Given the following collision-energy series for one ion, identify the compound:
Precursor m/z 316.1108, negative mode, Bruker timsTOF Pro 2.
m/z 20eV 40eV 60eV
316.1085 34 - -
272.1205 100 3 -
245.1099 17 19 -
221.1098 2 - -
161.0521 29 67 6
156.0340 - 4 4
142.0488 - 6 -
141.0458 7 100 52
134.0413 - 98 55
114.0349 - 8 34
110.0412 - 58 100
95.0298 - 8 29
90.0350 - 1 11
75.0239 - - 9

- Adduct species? [M-H]-
- Give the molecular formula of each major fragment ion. 272.1205 C15H15FN3O-, 161.0521 C9H6FN2-, 141.0458 C9H5N2-, 95.0298 C6H4F-, 90.0350 C6H4N-
- Proposed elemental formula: C16H16FN3O3
- Best-matching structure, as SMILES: C1(CC(=O)O)CCCN1C(=O)c1cnn(-c2ccccc2F)c1
